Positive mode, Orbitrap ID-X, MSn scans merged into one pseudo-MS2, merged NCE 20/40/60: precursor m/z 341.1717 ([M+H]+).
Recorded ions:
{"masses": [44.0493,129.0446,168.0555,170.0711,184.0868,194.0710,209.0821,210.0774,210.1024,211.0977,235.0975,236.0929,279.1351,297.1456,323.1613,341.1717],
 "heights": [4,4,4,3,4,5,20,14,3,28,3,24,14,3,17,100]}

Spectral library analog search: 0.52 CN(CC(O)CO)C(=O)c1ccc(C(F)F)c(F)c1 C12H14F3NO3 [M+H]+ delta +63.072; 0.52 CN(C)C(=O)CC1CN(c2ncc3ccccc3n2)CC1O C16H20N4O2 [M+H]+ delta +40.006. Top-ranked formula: C17H20N6O2. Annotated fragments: 323.1613 C17H19N6O+, 236.0929 C13H10N5+, 209.0821 C12H9N4+. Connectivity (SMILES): OCCNc1nc(N2CCOCC2)c2cnn(-c3ccccc3)c2n1.
